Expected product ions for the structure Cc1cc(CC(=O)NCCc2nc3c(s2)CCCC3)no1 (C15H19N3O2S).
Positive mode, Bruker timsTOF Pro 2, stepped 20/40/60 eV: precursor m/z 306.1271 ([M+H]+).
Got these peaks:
mass  rel_int  Ion
166.0692  100  C9H12NS+
306.1276  34  C15H20N3O2S+
138.0376  13  C7H8NS+
183.0955  9  C9H15N2S+
154.0689  9  C8H12NS+
79.0551  6
124.0373  5
113.0427  3
77.0395  3
Ion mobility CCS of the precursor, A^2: 171.5
